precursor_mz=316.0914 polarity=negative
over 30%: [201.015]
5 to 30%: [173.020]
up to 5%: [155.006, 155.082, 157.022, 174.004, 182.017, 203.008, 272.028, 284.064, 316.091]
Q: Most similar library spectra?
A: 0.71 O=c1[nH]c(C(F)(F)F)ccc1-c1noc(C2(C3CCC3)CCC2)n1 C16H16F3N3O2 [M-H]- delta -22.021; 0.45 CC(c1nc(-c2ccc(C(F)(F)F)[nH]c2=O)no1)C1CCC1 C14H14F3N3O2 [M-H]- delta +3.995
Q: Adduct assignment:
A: [M-H]-
Q: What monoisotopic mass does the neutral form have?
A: 317.0987
Q: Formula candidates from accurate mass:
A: C13H14F3N3O3 (-0.2 ppm), C8H15ClF3N7O (+2.5 ppm), C9H21FN3O4PS (+3.9 ppm), C11H16FN5O3S (+9.1 ppm); 53 CHNOPSFCl formulas within 10 ppm
Q: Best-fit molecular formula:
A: C13H14F3N3O3
Q: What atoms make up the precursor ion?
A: C13H13F3N3O3-
Q: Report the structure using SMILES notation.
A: CCC(C)(OC)c1nc(-c2ccc(C(F)(F)F)[nH]c2=O)no1
Q: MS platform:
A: Bruker timsTOF Pro 2
Q: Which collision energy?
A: 40 eV
Q: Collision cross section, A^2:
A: 172.1
